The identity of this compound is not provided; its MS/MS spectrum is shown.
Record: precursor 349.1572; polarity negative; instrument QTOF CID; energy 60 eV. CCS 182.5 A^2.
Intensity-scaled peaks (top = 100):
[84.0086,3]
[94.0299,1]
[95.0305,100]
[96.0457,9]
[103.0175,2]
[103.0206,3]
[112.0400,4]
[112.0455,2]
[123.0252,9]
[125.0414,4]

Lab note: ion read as [M-H]-, so M = 349.1572 + 1.0073 = 350.1645 Da.
Got 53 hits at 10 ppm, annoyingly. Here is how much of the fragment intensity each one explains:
C18H23FN2O4 +0.8 ppm, 100%
C11H23FN8O2S -1.1 ppm, 100%
C16H25F3N2OS +1.4 ppm, 100%
C11H20F2N8O3 +5.2 ppm, 100%
C16H20F2N6O -6.3 ppm, 100%
NOTE: C18H23FN2O4 and C11H20F2N8O3 tie on coverage -> reporting C18H23FN2O4 (+0.8 ppm, RDBE 8)
Working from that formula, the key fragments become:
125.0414 C7H6FO-, loss of C11H16N2O3
123.0252 C7H4FO-, loss of C11H18N2O3
112.0400 C5H6NO2-, loss of C13H16FNO2
96.0457 C5H6NO-, loss of C13H16FNO3
95.0305 C6H4F-, loss of C12H18N2O4
Fragmentation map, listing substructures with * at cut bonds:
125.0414 *OCc1ccc(F)cc1
123.0252 *OCc1ccc(F)cc1
112.0400 *C1CCC(C(=O)O)N1
95.0305 *c1ccc(F)cc1
ID: O=C(O)C1CCC(C(=O)N2CCC(OCc3ccc(F)cc3)CC2)N1  FORMULA: C18H23FN2O4
